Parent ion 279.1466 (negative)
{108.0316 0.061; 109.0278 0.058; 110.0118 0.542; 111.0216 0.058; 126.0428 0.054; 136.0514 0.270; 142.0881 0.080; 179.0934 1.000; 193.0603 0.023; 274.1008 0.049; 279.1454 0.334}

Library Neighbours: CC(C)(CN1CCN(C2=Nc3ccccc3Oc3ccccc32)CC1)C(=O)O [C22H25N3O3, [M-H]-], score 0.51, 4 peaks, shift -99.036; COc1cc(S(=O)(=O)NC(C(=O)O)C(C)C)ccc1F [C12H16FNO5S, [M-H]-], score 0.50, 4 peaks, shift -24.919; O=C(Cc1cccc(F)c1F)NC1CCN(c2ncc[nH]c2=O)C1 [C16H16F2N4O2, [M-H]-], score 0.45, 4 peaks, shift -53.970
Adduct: [M-H]-
Formula: C13H20N4O3
Groups: amide, alcohol, piperazine
Smiles: C1CN(C(=O)C(O)C(C)C)CCN1c1ccc(=O)[nH]n1
Instrument: Bruker timsTOF Pro 2
Collision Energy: 20/40 eV combined
Ccs: 167.3
